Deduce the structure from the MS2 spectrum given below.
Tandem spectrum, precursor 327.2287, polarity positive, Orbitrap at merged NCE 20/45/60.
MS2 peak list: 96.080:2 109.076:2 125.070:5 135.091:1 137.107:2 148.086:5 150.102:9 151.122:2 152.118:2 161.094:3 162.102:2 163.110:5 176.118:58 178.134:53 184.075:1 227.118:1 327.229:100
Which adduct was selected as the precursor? [M+H]+. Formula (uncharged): C18H26N6. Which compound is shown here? 4-[4-(4,6-dimethylpyrimidin-2-yl)piperazin-1-yl]-5-ethyl-2,6-dimethylpyrimidine. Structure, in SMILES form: CCc1c(C)nc(C)nc1N1CCN(c2nc(C)cc(C)n2)CC1.
